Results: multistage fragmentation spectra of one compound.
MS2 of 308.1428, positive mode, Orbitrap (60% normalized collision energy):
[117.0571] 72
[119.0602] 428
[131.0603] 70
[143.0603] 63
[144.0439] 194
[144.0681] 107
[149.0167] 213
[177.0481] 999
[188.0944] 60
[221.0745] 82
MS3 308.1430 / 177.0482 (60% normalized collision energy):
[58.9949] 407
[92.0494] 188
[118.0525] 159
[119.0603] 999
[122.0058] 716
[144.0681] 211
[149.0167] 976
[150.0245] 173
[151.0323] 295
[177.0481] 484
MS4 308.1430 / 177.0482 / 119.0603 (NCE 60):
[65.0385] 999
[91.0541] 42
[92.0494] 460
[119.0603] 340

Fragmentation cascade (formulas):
C15H22N3O2S+, minus C6H13NO2 gives C9H9N2S+, minus C2H2S gives C7H7N2+
Adduct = [M+H]+
Formula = C15H21N3O2S
Smiles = CCCC(=O)NC(=S)Nc1ccccc1N1CCOCC1
